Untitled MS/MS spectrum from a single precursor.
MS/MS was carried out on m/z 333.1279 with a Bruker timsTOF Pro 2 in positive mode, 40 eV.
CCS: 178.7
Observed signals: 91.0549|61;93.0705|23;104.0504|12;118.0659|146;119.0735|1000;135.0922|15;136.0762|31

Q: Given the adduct [M+H]+, what is the neutral mass? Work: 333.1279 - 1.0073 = 332.1206 Da.
Taking C17H20N2O3S from the 72 candidates at 10 ppm (+3.5 ppm error, RDBE 9).
Consistent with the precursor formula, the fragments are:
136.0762 C8H10NO+, loss of C9H11NO2S
119.0735 C8H9N+, loss of C9H12NO3S
118.0659 C8H8N+, loss of C9H13NO3S
91.0549 C7H7+, loss of C10H14N2O3S; benzyl/tropylium
Substructure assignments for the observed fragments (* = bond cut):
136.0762 *NC(=O)c1cccc(C)c1
91.0549 *c1cccc(C)c1
Confirmed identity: N-[1-(2-methanesulfonamidophenyl)ethyl]-3-methylbenzamide, C17H20N2O3S, Cc1cccc(C(=O)NC(C)c2ccccc2NS(C)(=O)=O)c1
